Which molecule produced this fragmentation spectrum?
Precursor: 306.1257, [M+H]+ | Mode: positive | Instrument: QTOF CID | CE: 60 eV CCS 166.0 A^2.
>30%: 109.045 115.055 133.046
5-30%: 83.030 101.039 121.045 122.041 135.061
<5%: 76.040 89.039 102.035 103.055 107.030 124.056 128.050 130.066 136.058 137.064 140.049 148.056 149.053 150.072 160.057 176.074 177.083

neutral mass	305.1176
precursor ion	C15H17FN3O3+
fragments	135.061 C9H8F+, 133.046 C9H6F+, 109.045 C7H6F+
diagnostic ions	109.045 = fluorobenzyl
formula	C15H16FN3O3
rdbe	9
groups	amide, alcohol, benzene ring, aryl fluoride
smiles	n1c(C2(c3ccccc3F)CC2)noc1CCNC(=O)CO
